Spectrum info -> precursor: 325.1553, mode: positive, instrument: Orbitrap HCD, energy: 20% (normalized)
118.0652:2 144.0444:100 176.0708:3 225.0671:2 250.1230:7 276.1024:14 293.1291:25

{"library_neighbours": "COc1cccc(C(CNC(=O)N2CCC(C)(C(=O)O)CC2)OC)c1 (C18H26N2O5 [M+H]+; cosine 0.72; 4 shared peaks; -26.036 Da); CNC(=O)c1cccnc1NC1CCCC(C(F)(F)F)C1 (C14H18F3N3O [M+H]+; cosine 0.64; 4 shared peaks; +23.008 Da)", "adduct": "[M+H]+", "formula": "C19H20N2O3", "fragments": "293.1291 C18H17N2O2+, 276.1024 C18H14NO2+, 144.0444 C9H6NO+", "groups": "amide; methoxy; benzene ring; indole", "smiles": "COc1cccc(C(CNC(=O)c2cc3ccccc3[nH]2)OC)c1"}
